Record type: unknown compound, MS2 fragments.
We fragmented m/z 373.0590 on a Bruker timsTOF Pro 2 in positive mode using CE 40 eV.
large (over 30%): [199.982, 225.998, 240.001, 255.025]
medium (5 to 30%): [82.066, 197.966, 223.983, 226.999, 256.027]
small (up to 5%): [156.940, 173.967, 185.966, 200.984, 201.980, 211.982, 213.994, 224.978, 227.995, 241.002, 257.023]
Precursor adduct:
[M+H]+
Mass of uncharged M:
372.0510
Calculated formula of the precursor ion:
C13H16BrF2N6+
Annotate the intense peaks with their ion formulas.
255.025 C9H12BrN4+; 240.001 C8H9BrN4+; 225.998 C8H9BrN3+; 223.983 C8H7BrN3+; 211.982 C7H7BrN3+; 199.982 C6H7BrN3+; 197.966 C6H5BrN3+; 82.066 C5H8N+
Composition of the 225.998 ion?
C8H9BrN3+
What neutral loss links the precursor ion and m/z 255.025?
C4H4F2N2
Which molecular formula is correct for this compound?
C13H15BrF2N6
What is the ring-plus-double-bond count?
8
Does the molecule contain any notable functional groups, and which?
tertiary amine; piperazine; imidazole; pyrimidine; aryl bromide
Give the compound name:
5-bromo-2-(4-{[1-(difluoromethyl)-1H-imidazol-2-yl]methyl}piperazin-1-yl)pyrimidine
2D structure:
FC(F)n1ccnc1CN1CCN(c2ncc(Br)cn2)CC1
